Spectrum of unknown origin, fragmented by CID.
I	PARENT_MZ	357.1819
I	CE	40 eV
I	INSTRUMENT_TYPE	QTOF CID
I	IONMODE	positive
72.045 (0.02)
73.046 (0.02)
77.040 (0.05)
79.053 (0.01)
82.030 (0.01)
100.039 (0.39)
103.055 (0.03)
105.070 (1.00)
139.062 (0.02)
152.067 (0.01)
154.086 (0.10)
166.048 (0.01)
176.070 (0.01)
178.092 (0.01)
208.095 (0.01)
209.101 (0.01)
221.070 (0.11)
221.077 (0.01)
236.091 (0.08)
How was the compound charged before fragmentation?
[M+H]+
MolecularFormula:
C20H24N2O4
Which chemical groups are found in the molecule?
amide; methoxy; benzene ring
Please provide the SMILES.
c1ccccc1C(C)NC(=O)CCC(=O)Nc1cc(OC)ccc1OC
